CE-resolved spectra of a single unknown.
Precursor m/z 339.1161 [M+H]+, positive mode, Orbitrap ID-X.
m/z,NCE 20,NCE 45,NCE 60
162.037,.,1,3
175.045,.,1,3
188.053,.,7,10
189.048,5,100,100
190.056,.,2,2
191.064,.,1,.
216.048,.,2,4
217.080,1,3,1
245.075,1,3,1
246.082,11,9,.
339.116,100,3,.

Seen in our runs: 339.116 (C19H19N2O2S+) tops the low-energy scan, 189.048 (C10H9N2S+) tops the high-energy scan.
{"fragments": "246.082 C13H14N2OS+, 189.048 C10H9N2S+", "formula": "C19H18N2O2S", "smiles": "CC(Oc1ccccc1)C(=O)NCc1ccnc(-c2ccsc2)c1"}
